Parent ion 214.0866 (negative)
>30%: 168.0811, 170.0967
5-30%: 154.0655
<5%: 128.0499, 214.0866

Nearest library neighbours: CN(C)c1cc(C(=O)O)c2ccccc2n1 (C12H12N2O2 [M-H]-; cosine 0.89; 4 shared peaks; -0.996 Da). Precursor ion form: [M-H]-. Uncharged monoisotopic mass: 215.0946. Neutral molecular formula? C13H13NO2. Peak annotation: 170.0967 C12H12N-; 168.0811 C12H10N-; 154.0655 C11H8N-. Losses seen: CO2 (carbon dioxide) to 170.0967; CH2O2 (formic acid (or H2O + CO)) to 168.0811. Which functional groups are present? carboxylic acid; nitrile; benzene ring. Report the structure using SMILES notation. CC1(C)CC1(C(=O)O)c1cccc(C#N)c1. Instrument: Orbitrap ID-X. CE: 20% (normalized).
